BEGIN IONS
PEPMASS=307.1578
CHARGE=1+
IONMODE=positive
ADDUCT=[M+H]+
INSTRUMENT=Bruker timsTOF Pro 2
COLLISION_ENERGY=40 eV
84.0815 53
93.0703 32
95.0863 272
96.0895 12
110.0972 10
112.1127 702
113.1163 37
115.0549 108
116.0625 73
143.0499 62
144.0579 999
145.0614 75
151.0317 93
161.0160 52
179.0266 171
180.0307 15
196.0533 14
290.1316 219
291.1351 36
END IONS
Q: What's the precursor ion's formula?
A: C17H24ClN2O+
Q: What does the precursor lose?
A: H3N (ammonia) to 290.1316
Q: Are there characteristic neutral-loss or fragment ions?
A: 84.0815 = tetrahydropyridinium (piperidine type)
Q: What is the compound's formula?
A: C17H23ClN2O
Q: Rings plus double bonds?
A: 7
Q: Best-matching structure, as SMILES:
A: C(=O)(C1CC1c1cccc(Cl)c1)N1CCCCC1C(C)N
